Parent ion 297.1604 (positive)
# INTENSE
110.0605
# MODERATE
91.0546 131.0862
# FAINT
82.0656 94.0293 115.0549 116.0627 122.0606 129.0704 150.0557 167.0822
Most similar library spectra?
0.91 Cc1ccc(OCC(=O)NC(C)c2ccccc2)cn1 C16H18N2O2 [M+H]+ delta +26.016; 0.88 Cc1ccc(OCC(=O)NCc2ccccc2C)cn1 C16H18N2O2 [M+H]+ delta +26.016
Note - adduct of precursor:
[M+H]+
Formula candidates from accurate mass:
C10H22ClFN6O (+1.2 ppm), C9H22FN6O2P (+1.8 ppm), C18H20N2O2 (+2.2 ppm), C10H25ClN6S (-6.3 ppm); 23 CHNOPSFCl formulas within 10 ppm
Molecular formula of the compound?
C18H20N2O2
Peak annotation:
131.0862 C10H11+, 110.0605 C6H8NO+, 91.0546 C7H7+
Substructure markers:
91.0546 = benzyl/tropylium
Which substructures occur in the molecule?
amide, benzene ring, pyridine
Proper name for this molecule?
N-[cyclopropyl(phenyl)methyl]-2-[(6-methylpyridin-3-yl)oxy]acetamide
Q: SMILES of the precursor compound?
Cc1ccc(OCC(=O)NC(c2ccccc2)C2CC2)cn1
Instrument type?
Bruker timsTOF Pro 2
Collision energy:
40 eV
Collision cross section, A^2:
171.5
